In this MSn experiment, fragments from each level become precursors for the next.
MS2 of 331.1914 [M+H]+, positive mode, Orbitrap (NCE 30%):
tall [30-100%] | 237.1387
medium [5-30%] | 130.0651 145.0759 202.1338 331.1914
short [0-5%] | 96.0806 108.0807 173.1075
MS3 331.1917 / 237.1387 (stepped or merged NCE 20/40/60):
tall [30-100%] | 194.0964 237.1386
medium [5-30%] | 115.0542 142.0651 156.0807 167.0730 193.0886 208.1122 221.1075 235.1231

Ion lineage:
C21H23N4+, minus C5H6N2 gives C16H17N2+
Which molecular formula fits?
C21H22N4
Identity:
4-{[5-(pyridin-2-yl)-octahydropyrrolo[2,3-c]pyrrol-1-yl]methyl}quinoline
Suggested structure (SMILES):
c1ccc(N2CC3CCN(Cc4ccnc5ccccc45)C3C2)nc1
